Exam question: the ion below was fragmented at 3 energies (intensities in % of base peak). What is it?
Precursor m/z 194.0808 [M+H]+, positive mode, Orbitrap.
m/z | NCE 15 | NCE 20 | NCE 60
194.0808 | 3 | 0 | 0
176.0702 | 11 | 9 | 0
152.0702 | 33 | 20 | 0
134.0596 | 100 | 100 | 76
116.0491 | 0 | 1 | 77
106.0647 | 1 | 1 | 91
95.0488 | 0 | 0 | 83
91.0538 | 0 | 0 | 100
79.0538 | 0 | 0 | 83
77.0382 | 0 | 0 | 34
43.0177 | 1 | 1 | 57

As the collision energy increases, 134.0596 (C8H8NO+) gives way to 91.0538 (C7H7+) as the dominant ion.
Q: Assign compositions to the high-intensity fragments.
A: 176.0702 C10H10NO2+; 152.0702 C8H10NO2+; 134.0596 C8H8NO+; 116.0491 C8H6N+; 106.0647 C7H8N+; 95.0488 C6H7O+; 91.0538 C7H7+; 79.0538 C6H7+
Q: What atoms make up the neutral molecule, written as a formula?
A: C10H11NO3
Q: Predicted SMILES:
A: CC(=O)N(C)c1ccccc1C(=O)O
